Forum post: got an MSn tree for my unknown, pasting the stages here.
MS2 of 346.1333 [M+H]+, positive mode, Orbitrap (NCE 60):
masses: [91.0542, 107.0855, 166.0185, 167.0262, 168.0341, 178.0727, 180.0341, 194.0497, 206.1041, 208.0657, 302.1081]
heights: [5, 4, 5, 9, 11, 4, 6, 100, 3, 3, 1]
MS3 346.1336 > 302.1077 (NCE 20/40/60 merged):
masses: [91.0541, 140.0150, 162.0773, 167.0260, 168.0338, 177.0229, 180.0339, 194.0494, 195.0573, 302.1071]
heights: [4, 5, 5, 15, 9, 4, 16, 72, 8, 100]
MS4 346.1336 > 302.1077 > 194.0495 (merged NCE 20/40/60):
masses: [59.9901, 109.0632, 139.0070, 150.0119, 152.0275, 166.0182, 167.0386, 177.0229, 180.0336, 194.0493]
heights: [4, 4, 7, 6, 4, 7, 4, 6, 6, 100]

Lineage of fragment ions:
C16H20N5O2S+ -(C2H4O)-> C14H16N5OS+ -(C7H8O)-> C7H8N5S+
{"formula": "C16H19N5O2S", "smiles": "Cc1ccc(OCCn2c(SCCO)nc3c(N)ncnc32)cc1"}
